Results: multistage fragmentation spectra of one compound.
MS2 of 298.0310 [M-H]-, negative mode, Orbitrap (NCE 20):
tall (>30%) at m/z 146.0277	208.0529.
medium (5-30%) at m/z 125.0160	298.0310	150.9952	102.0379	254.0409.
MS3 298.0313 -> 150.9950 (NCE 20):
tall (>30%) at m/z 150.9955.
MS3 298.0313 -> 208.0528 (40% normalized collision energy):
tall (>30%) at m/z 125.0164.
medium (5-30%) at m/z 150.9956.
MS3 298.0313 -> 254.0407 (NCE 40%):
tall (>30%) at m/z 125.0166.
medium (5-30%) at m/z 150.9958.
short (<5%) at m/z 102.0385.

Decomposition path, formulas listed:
C13H13ClNO3S- -(C5H9NO2S)-> C8H4ClO-
C13H13ClNO3S- -(C2H2O2S)-> C11H11ClNO-
C13H13ClNO3S- -(CO2)-> C12H13ClNOS-
formula: C13H14ClNO3S
smiles: O=C(Cc1ccc(Cl)cc1)NC1(C(=O)O)CCSC1
